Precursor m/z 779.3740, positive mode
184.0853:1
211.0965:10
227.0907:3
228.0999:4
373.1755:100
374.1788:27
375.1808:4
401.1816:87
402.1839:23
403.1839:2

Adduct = [2M+Na]+
Formula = C19H22N8O
Fragments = 401.1816 C19H22N8NaO+; 227.0907 C10H12N4NaO+; 211.0965 C10H12N4Na+
Smiles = n1cccc(N2CCCC(NC(=O)Cn3nnc(-c4ccc(C)cc4)n3)C2)n1
Name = 2-[5-(4-methylphenyl)-2H-1,2,3,4-tetrazol-2-yl]-N-[1-(pyridazin-3-yl)piperidin-3-yl]acetamide
Instrument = Bruker timsTOF Pro 2
Collision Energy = 20/40/60 eV combined
Ccs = 268.9
